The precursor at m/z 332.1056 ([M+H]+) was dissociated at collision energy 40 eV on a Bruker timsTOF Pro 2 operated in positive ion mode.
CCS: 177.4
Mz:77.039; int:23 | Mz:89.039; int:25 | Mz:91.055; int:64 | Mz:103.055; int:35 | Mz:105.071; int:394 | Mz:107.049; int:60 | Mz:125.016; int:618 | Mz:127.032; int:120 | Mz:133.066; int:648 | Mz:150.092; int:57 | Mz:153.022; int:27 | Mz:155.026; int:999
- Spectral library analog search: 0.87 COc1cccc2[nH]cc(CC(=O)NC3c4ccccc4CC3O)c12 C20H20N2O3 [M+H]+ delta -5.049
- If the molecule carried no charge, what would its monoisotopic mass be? 331.0975
- What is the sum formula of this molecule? C18H18ClNO3
- Identify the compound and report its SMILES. COc1ccc(Cl)cc1CC(=O)NC1COc2ccccc2C1
